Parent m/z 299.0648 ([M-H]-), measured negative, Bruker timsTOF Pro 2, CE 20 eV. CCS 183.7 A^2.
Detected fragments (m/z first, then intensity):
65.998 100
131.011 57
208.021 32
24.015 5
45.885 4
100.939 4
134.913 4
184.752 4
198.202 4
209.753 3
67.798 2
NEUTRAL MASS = 300.0722
PRECURSOR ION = C13H10F3N2O3-
FRAGMENTS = 131.011 C6H2F3-, 65.998 C3NO-
FORMULA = C13H11F3N2O3
RDBE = 8
GROUPS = amide; methoxy; benzene ring; aryl fluoride
SMILES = COc1cc(C(=O)NC(C)c2cc(F)c(F)c(F)c2)on1
